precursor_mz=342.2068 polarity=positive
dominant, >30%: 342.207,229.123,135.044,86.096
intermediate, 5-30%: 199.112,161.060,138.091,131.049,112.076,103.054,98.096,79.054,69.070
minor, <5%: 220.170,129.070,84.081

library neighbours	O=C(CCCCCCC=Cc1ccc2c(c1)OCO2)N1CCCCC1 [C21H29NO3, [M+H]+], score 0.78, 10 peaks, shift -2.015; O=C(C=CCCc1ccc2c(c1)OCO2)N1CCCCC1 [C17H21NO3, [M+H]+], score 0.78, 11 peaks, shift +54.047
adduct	[M+H]+
formula	C21H27NO3
fragments	229.123 C15H17O2+; 138.091 C8H12NO+; 135.044 C8H7O2+; 131.049 C9H7O+; 112.076 C6H10NO+; 103.054 C8H7+; 86.096 C5H12N+; 69.070 C5H9+
np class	Alkaloids > Lysine alkaloids
smiles	O=C(C=CCCCCC=Cc1ccc2c(c1)OCO2)N1CCCCC1
name	Pipernonaline
reported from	Piper longum, Piper retrofractum and 2 more
instrument	Orbitrap ID-X
collision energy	stepped or merged NCE 20/30/60
